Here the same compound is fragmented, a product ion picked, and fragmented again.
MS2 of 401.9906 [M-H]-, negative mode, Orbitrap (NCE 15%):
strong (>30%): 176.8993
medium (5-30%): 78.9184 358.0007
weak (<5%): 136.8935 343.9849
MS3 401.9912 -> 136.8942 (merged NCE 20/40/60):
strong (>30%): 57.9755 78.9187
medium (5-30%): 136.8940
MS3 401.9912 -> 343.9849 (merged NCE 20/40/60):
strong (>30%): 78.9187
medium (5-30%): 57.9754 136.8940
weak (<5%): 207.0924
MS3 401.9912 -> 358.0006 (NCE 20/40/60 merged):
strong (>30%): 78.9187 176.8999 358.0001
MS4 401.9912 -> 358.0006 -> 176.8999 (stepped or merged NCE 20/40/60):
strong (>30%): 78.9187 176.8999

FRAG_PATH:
C17H13BrN3O2S- -(C2H2O2)-> C15H11BrN3S-
C17H13BrN3O2S- -(CO2)-> C16H13BrN3S- -(C14H13)-> C2BrN3S-
- Deduce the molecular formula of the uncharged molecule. C17H14BrN3O2S
- What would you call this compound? Lesinurad
- Elucidated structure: O=C(O)CSc1nnc(Br)n1-c1ccc(C2CC2)c2ccccc12
